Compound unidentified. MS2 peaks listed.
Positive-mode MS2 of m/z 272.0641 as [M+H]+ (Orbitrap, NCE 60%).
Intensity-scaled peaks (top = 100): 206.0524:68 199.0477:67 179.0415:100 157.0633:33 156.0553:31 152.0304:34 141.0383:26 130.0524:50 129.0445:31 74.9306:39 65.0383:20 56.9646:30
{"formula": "C11H8F3N3O2", "smiles": "O=C(O)c1cnn2c(C(F)(F)F)cc(C3CC3)nc12"}
